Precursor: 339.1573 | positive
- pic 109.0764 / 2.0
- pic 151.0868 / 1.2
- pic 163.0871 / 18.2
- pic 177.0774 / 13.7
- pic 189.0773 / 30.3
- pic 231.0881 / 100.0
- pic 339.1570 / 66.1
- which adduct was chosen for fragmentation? [M+H]+
- What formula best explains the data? C17H18N6O2
- Major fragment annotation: 231.0881 C11H11N4O2+, 189.0773 C9H9N4O+, 163.0871 C9H11N2O+
- Neutral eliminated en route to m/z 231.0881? C6H8N2
- Annotated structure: Cc1noc(-c2cccnc2NCCC(=O)NCc2ccncc2)n1
- Common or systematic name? 3-{[3-(3-methyl-1,2,4-oxadiazol-5-yl)pyridin-2-yl]amino}-N-[(pyridin-4-yl)methyl]propanamide
- Instrument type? Bruker timsTOF Pro 2
- Which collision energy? 20 eV
- Collision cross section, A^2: 184.8
